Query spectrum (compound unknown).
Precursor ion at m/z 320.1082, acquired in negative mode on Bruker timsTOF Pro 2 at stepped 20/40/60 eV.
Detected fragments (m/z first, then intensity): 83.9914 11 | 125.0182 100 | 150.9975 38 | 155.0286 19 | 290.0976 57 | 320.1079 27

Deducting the [M-H]- adduct from the precursor gives 320.1082 + 1.0073 = 321.1155 Da.
We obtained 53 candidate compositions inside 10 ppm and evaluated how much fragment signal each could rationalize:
C12H20FN3O4S -1.2 ppm, 100%
C15H19N3O3S +2.4 ppm, 100%
C10H20ClN7OS +5.0 ppm, 100%
Equal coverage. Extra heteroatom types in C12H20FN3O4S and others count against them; C15H19N3O3S stands (+2.4 ppm, RDBE 8).
Interpretation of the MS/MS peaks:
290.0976 C14H16N3O2S-, loss of formaldehyde (CH2O)
155.0286 C6H7N2OS-, loss of C9H11NO2
150.9975 C6H3N2OS-, loss of C9H15NO2
125.0182 C5H5N2S-, loss of C10H13NO3
83.9914 C3H2NS-, loss of C12H16N2O3
Fragment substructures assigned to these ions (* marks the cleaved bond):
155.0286 *Nc1nc2c(s1)COCC2
The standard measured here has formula C15H19N3O3S and structure O=C(NCC1CC2OC1C1CC21)Nc1nc2c(s1)COCC2.
The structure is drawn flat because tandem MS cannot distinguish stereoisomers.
